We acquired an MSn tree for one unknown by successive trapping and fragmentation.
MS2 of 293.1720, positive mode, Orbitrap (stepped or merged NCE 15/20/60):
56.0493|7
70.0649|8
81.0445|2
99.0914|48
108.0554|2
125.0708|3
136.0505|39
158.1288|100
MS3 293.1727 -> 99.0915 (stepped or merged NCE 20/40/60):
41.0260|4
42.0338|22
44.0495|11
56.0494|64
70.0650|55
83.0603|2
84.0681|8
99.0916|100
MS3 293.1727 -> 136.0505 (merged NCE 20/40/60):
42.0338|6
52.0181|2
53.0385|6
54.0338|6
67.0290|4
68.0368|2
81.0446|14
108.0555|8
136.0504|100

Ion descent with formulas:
C13H21N6O2+ -(C8H10N4O2)-> C5H11N2+
C13H21N6O2+ -(C7H15N3O)-> C6H6N3O+
Name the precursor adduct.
[M+H]+
Formula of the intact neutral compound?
C13H20N6O2
Compound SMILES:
CNC(=O)CN1CCN(C(=O)Nc2ccnnc2C)CC1
